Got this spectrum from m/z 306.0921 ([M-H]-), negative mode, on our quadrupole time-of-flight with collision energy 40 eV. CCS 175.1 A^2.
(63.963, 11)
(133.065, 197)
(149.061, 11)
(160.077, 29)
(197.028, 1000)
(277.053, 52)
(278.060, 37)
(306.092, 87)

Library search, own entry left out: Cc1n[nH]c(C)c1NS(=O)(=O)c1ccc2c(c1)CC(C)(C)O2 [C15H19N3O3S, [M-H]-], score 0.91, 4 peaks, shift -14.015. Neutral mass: 307.0991. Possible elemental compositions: C12H11F2N7O (+0.2 ppm), C14H17N3O3S (+1.0 ppm), C14H17F4NS (-7.8 ppm), C11H19Cl2N5O (+8.8 ppm); 47 CHNOPSFCl formulas within 10 ppm. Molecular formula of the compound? C14H17N3O3S. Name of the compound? N-(1-ethyl-1H-pyrazol-4-yl)-2-methyl-2,3-dihydro-1-benzofuran-5-sulfonamide. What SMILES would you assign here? CCn1cc(NS(=O)(=O)c2ccc3c(c2)CC(C)O3)cn1.
